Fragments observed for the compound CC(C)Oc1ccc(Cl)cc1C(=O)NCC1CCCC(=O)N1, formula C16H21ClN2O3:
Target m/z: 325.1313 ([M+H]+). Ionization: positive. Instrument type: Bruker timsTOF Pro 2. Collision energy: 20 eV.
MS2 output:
112.0768 5
129.1032 19
154.9903 6
197.0372 8
265.0747 100
283.0853 70
307.1216 28
325.1321 6
